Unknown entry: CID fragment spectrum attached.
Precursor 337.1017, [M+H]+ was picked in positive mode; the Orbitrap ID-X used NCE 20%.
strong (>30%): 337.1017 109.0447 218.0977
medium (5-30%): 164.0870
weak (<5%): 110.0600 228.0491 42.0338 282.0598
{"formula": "C16H17FN2O3S", "smiles": "Cc1cc(OC2CN(S(=O)(=O)Cc3ccc(F)cc3)C2)ccn1"}
